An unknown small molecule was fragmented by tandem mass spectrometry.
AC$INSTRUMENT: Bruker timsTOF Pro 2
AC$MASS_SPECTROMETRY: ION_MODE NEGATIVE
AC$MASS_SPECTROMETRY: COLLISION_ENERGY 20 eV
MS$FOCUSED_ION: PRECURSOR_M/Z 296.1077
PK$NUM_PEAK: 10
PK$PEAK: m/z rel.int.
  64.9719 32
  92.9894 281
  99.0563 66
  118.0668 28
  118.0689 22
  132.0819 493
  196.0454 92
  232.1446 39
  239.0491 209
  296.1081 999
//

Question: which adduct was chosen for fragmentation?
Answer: [M-H]-
Question: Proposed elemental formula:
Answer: C13H19N3O3S
Question: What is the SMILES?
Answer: CNS(=O)(=O)Cc1ccc(CNC(=O)N2CCC2)cc1
Question: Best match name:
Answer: N-({4-[(methylsulfamoyl)methyl]phenyl}methyl)azetidine-1-carboxamide
